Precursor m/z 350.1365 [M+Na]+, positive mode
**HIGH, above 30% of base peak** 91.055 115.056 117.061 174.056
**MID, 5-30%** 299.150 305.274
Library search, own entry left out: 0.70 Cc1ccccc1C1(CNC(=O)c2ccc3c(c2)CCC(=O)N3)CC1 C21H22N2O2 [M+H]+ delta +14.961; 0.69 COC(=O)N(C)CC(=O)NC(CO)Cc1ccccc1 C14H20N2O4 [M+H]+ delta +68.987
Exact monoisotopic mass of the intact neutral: 327.1471
Which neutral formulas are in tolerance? C19H21NO4 (+0.7 ppm), C9H19F2N7O4 (+1.9 ppm), C13H22N5O3P (+3.8 ppm), C11H22FN3O7 (+9.5 ppm); 40 CHNOPSFCl formulas within 10 ppm
Which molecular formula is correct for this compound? C19H21NO4
What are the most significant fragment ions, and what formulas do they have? 299.150 C18H21NO3+; 174.056 C10H8NO2+
Can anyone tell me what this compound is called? [(2S,4R)-4-methoxy-1-(4-phenoxybenzoyl)pyrrolidin-2-yl]methanol
Elucidated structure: c1cc(C(=O)N2CC(OC)CC2CO)ccc1Oc1ccccc1
Instrument: Bruker timsTOF Pro 2
Collision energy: 60 eV
Collision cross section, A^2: 196.8
